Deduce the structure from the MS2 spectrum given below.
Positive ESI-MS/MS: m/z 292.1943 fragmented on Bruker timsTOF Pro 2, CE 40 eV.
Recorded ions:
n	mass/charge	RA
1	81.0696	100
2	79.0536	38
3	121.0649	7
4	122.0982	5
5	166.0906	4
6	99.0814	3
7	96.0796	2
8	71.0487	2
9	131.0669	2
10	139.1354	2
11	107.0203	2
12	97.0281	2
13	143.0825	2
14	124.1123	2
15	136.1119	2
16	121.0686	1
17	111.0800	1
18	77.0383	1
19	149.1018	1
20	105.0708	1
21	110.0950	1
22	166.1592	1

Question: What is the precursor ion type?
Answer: [M+H]+
Question: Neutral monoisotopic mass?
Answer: 291.1868
Question: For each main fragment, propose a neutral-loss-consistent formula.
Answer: 166.0906 C6H16NO2S+; 121.0649 C8H9O+; 81.0696 C6H9+; 79.0536 C6H7+
Question: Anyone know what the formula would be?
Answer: C14H29NO3S
Question: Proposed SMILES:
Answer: CCCN(CCS(C)(=O)=O)C1CC(OCC)C1(C)C
